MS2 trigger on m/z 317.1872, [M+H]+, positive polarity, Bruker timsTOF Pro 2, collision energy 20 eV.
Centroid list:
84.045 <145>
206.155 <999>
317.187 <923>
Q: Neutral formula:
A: C18H24N2O3
Q: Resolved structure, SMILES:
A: O=C1CCC(C(=O)N2CCC(Cc3ccccc3OC)CC2)N1
Q: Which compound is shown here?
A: 5-{4-[(2-methoxyphenyl)methyl]piperidine-1-carbonyl}pyrrolidin-2-one
